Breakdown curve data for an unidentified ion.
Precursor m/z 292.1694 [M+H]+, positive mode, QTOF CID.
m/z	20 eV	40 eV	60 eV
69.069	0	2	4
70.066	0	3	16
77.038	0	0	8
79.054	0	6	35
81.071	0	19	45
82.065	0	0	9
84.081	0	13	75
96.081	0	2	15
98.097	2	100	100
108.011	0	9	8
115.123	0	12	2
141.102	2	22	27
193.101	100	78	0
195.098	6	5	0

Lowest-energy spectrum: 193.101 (C7H17N2O2S+) on top. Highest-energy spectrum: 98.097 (C6H12N+) on top.
- Identify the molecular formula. C12H25N3O3S
- Report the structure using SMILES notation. CCC(C)NC(=O)N1CCCCC1CNS(C)(=O)=O
- So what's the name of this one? N-(butan-2-yl)-2-(methanesulfonamidomethyl)piperidine-1-carboxamide
